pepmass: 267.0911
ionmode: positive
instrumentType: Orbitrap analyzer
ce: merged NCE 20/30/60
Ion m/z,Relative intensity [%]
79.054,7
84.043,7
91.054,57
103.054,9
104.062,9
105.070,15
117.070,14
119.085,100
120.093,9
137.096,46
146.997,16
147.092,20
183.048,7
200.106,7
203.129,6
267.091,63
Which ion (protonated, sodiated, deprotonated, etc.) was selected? [M+H]+
So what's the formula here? C11H14N4O2S
What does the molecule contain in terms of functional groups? aniline nitrogen, sulfonamide, benzene ring
Give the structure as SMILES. Cc1cc(C)c(S(=O)(=O)Nc2ncn[nH]2)c(C)c1
